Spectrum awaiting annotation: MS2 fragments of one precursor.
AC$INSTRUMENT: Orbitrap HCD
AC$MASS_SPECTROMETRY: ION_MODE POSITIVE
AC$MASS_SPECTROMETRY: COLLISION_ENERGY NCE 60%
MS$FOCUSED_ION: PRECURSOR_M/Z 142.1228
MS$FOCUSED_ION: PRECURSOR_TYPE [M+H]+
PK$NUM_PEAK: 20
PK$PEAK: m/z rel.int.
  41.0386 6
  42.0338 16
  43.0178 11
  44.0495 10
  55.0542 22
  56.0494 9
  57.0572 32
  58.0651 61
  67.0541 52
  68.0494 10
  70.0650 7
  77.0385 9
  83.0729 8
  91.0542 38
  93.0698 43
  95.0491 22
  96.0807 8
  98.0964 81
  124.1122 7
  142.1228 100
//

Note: [M+H]+ assumed; M = 142.1228 - 1.0073 = 141.1155 Da.
The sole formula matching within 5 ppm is C8H15NO, at +1.1 ppm with RDBE 2.
Major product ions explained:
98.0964 C6H12N+, loss of C2H4O
93.0698 C7H9+, loss of CH7NO
91.0542 C7H7+, loss of CH9NO
67.0541 C5H7+, loss of C3H9NO
58.0651 C3H8N+, loss of C5H8O
Compound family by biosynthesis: Alkaloids; Ornithine alkaloids
Taxa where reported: Duboisia myoporoides, Datura inoxia, Hyoscyamus albus, Datura stramonium, among others
So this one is Tropine, C8H15NO, with SMILES CN1C2CCC1CC(O)C2.
